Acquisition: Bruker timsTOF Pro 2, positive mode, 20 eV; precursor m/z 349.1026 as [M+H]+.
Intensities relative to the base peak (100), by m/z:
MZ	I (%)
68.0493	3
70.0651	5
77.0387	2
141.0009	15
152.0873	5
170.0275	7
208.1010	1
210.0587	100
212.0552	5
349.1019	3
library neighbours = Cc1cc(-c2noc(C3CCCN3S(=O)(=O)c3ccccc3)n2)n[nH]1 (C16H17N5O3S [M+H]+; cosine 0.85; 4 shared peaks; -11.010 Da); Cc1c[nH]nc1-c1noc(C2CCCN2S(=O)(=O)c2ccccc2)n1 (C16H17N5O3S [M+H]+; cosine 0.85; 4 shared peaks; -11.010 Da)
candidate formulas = C10H17N6O6P (+1.7 ppm), C16H22ClFO3S (-2.6 ppm), C17H17FN2O3S (+2.7 ppm), C13H16F3N4O2P (-2.8 ppm), C8H16F3N6O4P (+8.8 ppm); 108 CHNOPSFCl formulas within 10 ppm
formula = C17H17FN2O3S
fragments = 210.0587 C10H12NO2S+; 170.0275 C7H8NO2S+; 141.0009 C6H5O2S+
smiles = C=CCN(CC(=O)Nc1cccc(F)c1)S(=O)(=O)c1ccccc1
